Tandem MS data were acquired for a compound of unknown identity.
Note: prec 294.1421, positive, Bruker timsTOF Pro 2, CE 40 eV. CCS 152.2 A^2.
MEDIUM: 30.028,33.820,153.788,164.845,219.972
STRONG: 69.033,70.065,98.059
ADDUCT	[M+H]+
FORMULA	C12H18F3N3O2
GROUPS	amide; lactam; primary amine; piperidine; trifluoromethyl
SMILES	NC1CCC(C(F)(F)F)N(C(=O)CN2CCCC2=O)C1
NAME	1-{2-[5-amino-2-(trifluoromethyl)piperidin-1-yl]-2-oxoethyl}pyrrolidin-2-one
